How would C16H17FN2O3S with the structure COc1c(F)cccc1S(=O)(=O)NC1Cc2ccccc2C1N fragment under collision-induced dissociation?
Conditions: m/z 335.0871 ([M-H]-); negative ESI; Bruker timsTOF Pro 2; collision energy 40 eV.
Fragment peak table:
pk 77.966 12 <NO2S-> / pk 95.031 17 <C6H4F-> / pk 110.018 8 <C6H3FO-> / pk 111.025 7 <C6H4FO-> / pk 125.029 62 / pk 126.012 23 / pk 145.077 6 <C9H9N2-> / pk 171.989 10 <C6H3FNO2S-> / pk 174.987 10 <C6H4FO3S-> / pk 204.014 100 <C7H7FNO3S-> / pk 240.083 6 / pk 335.087 9 <C16H16FN2O3S->
CCS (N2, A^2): 173.1
